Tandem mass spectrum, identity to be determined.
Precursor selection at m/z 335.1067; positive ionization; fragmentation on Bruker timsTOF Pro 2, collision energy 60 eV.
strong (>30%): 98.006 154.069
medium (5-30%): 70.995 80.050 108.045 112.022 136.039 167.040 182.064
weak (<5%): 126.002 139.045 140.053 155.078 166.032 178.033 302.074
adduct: [M+H]+
formula: C16H18N2O4S
smiles: CC(C)(C)c1nc(CC(=O)Nc2ccc(O)c(C(=O)O)c2)cs1
name: 5-[2-(2-tert-butyl-1,3-thiazol-4-yl)acetamido]-2-hydroxybenzoic acid
